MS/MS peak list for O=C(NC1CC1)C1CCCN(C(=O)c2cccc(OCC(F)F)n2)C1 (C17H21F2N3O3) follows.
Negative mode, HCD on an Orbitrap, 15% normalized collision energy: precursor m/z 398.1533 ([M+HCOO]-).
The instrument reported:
high [>30%]: [44.9976]
mid [5-30%]: [352.1464 [C17H20F2N3O3-]]
low [<5%]: [332.1400 [C17H19FN3O3-]]
